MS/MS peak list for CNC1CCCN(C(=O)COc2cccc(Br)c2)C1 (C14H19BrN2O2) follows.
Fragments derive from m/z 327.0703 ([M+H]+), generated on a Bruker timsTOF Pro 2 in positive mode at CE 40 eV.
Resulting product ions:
picco 184.9602: 999 C7H6BrO+ | picco 154.9496: 439 C6H4Br+ | picco 156.9653: 216 C6H6Br+ | picco 125.0840: 208 C7H11NO+ | picco 268.0342: 187 C12H15BrNO+ | picco 84.0813: 184 C5H10N+ | picco 96.0813: 154 C6H10N+ | picco 97.0890: 121 C6H11N+ | picco 83.0734: 116 C5H9N+ | picco 82.0654: 87 C5H8N+ | picco 296.0292: 87 C13H15BrNO2+ | picco 77.0390: 59 C6H5+ | picco 78.0468: 58 C6H6+ | picco 68.0501: 36 C4H6N+ | picco 106.0411: 29 C7H6O+ | picco 182.9561: 26 | picco 241.9825: 21 C9H9BrNO2+ | picco 110.0601: 21 C6H8NO+.
